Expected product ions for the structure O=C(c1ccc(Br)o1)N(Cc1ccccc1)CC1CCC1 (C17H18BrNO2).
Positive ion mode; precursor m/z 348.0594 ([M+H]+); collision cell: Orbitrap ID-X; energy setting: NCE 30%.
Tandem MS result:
strong (>30%): 91.054
medium (5-30%): 172.923 201.950 279.997 348.059
weak (<5%): 69.070 171.939
